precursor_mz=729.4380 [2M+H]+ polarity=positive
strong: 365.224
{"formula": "C23H28N2O2", "fragments": "365.224 C23H29N2O2+", "instrument": "Bruker timsTOF Pro 2", "collision_energy": "20 eV", "ccs": "268.2"}
